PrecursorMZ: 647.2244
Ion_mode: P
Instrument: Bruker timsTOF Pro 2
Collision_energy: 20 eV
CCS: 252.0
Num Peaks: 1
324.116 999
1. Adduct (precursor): [2M+H]+
2. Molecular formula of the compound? C15H15F2N3O3
3. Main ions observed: 324.116 C15H16F2N3O3+
